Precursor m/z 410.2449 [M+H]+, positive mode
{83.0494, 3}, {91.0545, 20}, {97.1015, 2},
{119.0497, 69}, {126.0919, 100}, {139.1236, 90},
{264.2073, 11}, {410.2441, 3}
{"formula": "C24H31N3O3", "fragments": "139.1236 C8H15N2+, 126.0919 C7H12NO+, 119.0497 C8H7O+", "smiles": "O1CC(C(=O)N2CCCC(Cc3nc(C4CCCCCC4)no3)C2)c2ccccc21", "name": "3-[(3-cycloheptyl-1,2,4-oxadiazol-5-yl)methyl]-1-(2,3-dihydro-1-benzofuran-3-carbonyl)piperidine", "instrument": "Bruker timsTOF Pro 2", "collision_energy": "40 eV", "ccs": "200.1"}
